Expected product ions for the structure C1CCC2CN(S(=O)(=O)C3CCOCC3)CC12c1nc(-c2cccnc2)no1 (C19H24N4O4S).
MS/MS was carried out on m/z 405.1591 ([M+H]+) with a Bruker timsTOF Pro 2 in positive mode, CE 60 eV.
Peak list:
+ [up to 5%]: 255.125 [C14H15N4O+] 228.114 [C13H14N3O+] 174.067 [C9H8N3O+] 132.056 [C7H6N3+] 105.046 [C6H5N2+]. ++ [5 to 30%]: 257.141 [C14H17N4O+] 121.040. +++ [over 30%]: 214.098 [C12H12N3O+].
Ion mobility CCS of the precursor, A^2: 195.9
